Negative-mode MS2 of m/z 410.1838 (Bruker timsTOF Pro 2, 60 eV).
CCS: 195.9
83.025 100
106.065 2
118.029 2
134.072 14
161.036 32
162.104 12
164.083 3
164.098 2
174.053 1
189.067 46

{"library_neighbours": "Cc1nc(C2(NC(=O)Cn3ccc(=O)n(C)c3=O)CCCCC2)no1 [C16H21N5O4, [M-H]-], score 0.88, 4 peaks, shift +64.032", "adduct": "[M-H]-", "formula": "C21H25N5O4", "fragments": "189.067 C10H9N2O2-, 164.083 C8H10N3O-, 162.104 C9H12N3-, 161.036 C8H5N2O2-, 134.072 C7H8N3-, 83.025 C3H3N2O-", "groups": "amide; benzene ring; pyrimidine", "smiles": "CCn1c(=O)c2ccccc2n(CC(=O)NC2(c3noc(C)n3)CCCCC2)c1=O"}
